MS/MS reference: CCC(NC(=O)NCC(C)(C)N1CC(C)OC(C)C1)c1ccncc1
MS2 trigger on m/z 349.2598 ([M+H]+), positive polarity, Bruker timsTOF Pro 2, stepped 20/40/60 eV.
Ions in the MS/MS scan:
<peaks>
m/z=349.2609 | height=100
m/z=163.0871 | height=70
m/z=234.1608 | height=67
m/z=72.0810 | height=30
m/z=134.0479 | height=16
m/z=120.0812 | height=14
m/z=92.0497 | height=10
m/z=106.0528 | height=7
</peaks>
